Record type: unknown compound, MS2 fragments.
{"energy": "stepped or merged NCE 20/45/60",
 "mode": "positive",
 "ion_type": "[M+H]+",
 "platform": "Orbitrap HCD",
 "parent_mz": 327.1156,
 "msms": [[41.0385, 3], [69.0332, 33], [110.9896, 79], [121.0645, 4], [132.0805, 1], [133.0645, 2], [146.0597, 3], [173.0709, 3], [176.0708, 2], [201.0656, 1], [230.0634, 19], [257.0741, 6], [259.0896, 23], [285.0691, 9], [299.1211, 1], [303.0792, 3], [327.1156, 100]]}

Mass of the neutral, [M+H]+ basis: 327.1156 - 1.0073 = 326.1083 Da
Of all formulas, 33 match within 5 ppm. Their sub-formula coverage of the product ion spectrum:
C8H16F2N8O2S -0.5 ppm, 98%
C18H18N2O2S -1.8 ppm, 98%
C9H20FN6O2PS -2.1 ppm, 98%
Result: C18H18N2O2S (-1.8 ppm, RDBE 11). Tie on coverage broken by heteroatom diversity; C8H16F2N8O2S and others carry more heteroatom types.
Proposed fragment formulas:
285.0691 C15H13N2O2S+, loss of C3H6
259.0896 C14H15N2OS+, loss of C4H4O
257.0741 C14H13N2OS+, loss of C4H6O
230.0634 C13H12NOS+, loss of C5H7NO
146.0597 C9H8NO+, loss of C9H11NOS
110.9896 C5H3OS+, loss of C13H16N2O
69.0332 C4H5O+, loss of C14H14N2OS
Annotation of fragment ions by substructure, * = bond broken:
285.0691 *C(=O)N1CCc2ccc(NC(=O)c3cccs3)cc2C1
259.0896 *N1CCc2ccc(NC(=O)c3cccs3)cc2C1
257.0741 *N1CCc2ccc(NC(=O)c3cccs3)cc2C1
110.9896 *C(=O)c1cccs1
Confirmed: O=C(Nc1ccc2c(c1)CN(C(=O)C1CC1)CC2)c1cccs1 (C18H18N2O2S).
